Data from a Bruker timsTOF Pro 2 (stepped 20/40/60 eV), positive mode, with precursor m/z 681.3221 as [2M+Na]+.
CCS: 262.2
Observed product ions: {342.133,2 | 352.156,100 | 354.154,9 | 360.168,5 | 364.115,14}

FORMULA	C16H27NO4S
RDBE	4
